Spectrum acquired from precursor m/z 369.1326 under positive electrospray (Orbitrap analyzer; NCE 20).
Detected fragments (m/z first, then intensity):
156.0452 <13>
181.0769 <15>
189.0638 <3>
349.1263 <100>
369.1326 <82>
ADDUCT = [M+H]+
FORMULA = C17H16F4N4O
FRAGMENTS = 349.1263 C17H16F3N4O+, 181.0769 C9H10FN2O+
RDBE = 10
GROUPS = amide; pyridine; piperazine; trifluoromethyl; aryl fluoride
SMILES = c1c(C)cnc(C(=O)N2CCN(c3ccc(C(F)(F)F)cn3)CC2)c1F
